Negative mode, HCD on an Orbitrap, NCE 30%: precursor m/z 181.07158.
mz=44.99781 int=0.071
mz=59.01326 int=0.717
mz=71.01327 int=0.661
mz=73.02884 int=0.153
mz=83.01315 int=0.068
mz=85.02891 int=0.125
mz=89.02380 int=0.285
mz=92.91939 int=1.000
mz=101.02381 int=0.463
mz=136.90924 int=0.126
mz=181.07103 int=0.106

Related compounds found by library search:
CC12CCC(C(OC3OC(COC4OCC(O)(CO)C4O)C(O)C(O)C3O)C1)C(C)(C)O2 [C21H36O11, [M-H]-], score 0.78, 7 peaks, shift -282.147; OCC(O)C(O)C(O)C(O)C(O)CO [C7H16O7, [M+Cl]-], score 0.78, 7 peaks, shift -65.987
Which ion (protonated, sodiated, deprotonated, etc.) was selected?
[M-H]-
Neutral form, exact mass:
182.0790
Predicted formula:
C6H14O6
Assign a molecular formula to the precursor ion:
C6H13O6-
Origin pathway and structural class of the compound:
Carbohydrates > Saccharides
Inferred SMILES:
OCC(O)C(O)C(O)C(O)CO
Reported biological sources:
Theonella swinhoei, Aronia melanocarpa, Schefflera bodinieri, among others
